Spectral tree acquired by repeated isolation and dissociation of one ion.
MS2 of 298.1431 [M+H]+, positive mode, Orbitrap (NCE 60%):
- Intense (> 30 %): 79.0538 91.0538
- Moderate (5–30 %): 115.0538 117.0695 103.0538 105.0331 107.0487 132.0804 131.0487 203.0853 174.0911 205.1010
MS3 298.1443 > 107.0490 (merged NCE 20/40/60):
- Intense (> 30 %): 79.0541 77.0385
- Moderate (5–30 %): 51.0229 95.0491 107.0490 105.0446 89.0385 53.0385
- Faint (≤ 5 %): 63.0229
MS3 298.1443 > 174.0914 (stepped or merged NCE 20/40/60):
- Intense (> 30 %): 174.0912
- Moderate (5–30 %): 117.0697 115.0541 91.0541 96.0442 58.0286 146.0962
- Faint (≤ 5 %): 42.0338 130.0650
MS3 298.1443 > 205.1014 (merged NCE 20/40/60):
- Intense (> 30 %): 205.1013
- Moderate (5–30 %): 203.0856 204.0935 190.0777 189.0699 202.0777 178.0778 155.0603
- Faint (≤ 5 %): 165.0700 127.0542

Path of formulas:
C18H20NO3+ -(C11H13NO2)-> C7H7O+
C18H20NO3+ -(C7H8O2)-> C11H12NO+
C18H20NO3+ -(C2H7NO3)-> C16H13+
Elemental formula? C18H19NO3
Which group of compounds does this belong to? Organoheterocyclic compounds / Pyrrolidines
Output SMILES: c1ccc(C2C(O)C(=O)N(C)C2C(O)c2ccccc2)cc1
Library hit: L-Clausenamide
